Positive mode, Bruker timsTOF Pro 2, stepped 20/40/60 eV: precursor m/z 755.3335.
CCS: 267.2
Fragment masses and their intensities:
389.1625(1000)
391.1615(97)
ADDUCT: [2M+Na]+
FORMULA: C17H26N4O3S
PRECURSOR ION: C34H52N8NaO6S2+
